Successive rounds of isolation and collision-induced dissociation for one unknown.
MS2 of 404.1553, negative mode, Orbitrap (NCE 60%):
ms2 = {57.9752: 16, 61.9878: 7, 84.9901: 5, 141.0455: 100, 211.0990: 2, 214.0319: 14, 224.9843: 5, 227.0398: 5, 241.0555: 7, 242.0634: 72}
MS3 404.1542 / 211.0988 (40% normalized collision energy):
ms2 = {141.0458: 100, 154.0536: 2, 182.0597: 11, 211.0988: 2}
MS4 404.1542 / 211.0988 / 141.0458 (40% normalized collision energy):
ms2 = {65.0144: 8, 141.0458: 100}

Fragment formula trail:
C22H22N5OS-, minus C10H11NOS gives C12H11N4-
adduct	[M-H]-
formula	C22H23N5OS
smiles	CCn1c(SCC(=O)NCCc2ccccc2)nnc1-c1c[nH]c2ccccc12
